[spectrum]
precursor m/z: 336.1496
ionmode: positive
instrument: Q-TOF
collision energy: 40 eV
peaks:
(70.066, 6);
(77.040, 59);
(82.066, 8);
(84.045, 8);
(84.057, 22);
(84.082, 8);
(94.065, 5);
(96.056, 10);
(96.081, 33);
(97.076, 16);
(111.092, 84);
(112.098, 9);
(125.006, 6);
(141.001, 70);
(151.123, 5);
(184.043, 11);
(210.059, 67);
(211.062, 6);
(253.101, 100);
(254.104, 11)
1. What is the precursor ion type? [M+H]+
2. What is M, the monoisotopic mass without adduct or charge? 335.1416
3. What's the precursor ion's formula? C15H22N5O2S+
4. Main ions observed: 253.101 C12H17N2O2S+, 141.001 C6H5O2S+, 111.092 C6H11N2+
5. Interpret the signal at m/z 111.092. C6H11N2+
6. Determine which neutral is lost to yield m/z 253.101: C3H5N3
7. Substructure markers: 84.082 = tetrahydropyridinium (piperidine type); 77.040 = phenyl
8. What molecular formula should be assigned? C15H21N5O2S
9. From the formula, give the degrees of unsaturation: 8
10. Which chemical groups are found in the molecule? tertiary amine; sulfonamide; benzene ring; piperidine
11. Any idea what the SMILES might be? Cn1nncc1CN1CCC(NS(=O)(=O)c2ccccc2)CC1
12. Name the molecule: N-{1-[(1-methyl-1H-1,2,3-triazol-5-yl)methyl]piperidin-4-yl}benzenesulfonamide
